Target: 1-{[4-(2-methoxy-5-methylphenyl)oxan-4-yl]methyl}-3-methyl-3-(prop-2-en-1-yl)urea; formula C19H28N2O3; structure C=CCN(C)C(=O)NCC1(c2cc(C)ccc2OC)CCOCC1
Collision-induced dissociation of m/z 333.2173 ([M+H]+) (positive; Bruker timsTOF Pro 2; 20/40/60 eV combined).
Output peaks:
**large [>30%]** 72.0812 [C4H10N+],98.0607 [C5H8NO+],115.0874 [C5H11N2O+],201.1277 [C14H17O+],211.1447 [C11H19N2O2+],333.2175 [C19H29N2O3+]
**medium [5-30%]** 70.0655 [C4H8N+],105.0706 [C8H9+],123.0812 [C8H11O+],135.0813 [C9H11O+],145.0654 [C10H9O+],149.0604,158.0732 [C11H10O+],159.0806 [C11H11O+],160.0881 [C11H12O+],173.0961 [C12H13O+],175.1122 [C12H15O+],186.1042 [C13H14O+],189.1277 [C13H17O+],219.1380 [C14H19O2+]
Ion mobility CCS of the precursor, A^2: 177.2
